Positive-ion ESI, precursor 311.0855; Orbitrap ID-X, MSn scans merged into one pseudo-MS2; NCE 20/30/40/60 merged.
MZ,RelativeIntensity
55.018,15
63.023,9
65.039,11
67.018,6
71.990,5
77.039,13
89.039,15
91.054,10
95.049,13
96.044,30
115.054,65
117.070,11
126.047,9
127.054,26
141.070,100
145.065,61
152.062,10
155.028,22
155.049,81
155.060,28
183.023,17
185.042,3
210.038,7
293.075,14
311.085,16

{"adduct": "[M+H]+", "neutral_mass": "310.0776", "precursor_ion": "C17H15N2O2S+", "fragments": "155.049 C11H7O+, 141.070 C11H9+, 127.054 C10H7+", "diagnostic_ions": "77.039 = phenyl", "formula": "C17H14N2O2S", "rdbe": "12", "class": "Benzenoids / Naphthalenes", "groups": "ketone, thioether, benzene ring, pyrimidine", "smiles": "Cc1cc(=O)nc(SCC(=O)c2cccc3ccccc23)[nH]1"}
